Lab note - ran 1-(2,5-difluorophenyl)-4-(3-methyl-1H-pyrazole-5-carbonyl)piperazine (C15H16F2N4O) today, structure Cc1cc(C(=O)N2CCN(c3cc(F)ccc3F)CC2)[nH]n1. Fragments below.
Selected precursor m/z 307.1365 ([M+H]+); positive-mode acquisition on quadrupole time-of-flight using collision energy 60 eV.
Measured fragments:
strong (>30%): 109.0400
medium (5-30%): 156.0622
weak (<5%): 91.0543
